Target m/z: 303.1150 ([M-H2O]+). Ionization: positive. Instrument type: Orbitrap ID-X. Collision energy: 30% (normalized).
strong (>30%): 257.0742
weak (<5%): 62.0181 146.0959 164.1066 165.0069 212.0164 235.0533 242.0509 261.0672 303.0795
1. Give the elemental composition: C14H19N5O2S
